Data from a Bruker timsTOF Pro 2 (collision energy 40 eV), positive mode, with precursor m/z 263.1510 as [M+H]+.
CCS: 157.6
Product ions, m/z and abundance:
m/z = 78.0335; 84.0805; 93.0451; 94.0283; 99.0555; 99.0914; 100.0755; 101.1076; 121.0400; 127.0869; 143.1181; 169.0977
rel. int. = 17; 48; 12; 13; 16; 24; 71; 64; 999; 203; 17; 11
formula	C13H18N4O2
smiles	CC(=O)N1CCCN(C(=O)Nc2cccnc2)CC1
name	4-acetyl-N-(pyridin-3-yl)-1,4-diazepane-1-carboxamide
